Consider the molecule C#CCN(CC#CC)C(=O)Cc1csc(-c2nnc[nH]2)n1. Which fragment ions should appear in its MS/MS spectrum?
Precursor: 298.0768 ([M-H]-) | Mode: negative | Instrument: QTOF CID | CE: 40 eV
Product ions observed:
**above 30% of base peak** 93.0212
**5-30%** 164.0167 [C8H6NOS-] 165.0237 [C6H5N4S-] 191.0036 [C7H3N4OS-]
**below 5%** 70.9964
CCS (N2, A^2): 171.8
